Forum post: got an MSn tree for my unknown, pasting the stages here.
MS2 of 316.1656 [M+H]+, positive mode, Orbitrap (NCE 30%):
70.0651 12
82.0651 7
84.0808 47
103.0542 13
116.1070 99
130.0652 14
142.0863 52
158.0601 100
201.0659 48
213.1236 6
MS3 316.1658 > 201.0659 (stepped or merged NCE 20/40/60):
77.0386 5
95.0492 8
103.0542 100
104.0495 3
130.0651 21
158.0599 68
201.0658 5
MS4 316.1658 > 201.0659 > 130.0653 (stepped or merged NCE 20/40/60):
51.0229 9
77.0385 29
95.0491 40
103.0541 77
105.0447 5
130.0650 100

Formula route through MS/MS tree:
C17H22N3O3+ -(C6H13NO)-> C11H9N2O2+ -(C2HNO2)-> C9H8N+
1. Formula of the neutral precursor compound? C17H21N3O3
2. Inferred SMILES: COC1CCCN(C(=O)NCc2coc(-c3ccccc3)n2)C1
